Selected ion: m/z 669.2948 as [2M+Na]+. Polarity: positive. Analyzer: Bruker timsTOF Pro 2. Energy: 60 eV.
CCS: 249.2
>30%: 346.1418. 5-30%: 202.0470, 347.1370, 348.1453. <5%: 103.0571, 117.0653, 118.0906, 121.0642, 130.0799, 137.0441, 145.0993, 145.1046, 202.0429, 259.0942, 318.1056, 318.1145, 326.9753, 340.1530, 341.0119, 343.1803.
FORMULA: C20H21NO3
SMILES: Cc1ccccc1C1(NC(=O)c2cccc(CC(=O)O)c2)CCC1
